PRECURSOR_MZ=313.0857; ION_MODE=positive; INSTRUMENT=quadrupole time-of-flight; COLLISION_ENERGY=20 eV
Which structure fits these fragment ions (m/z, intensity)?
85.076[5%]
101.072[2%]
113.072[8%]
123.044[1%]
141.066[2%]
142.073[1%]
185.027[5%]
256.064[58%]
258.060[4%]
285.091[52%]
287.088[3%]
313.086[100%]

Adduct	[M+H]+
Formula	C13H16N2O5S
Smiles	CS(=O)(=O)c1cccc(OCC(=O)N2CCNC(=O)C2)c1
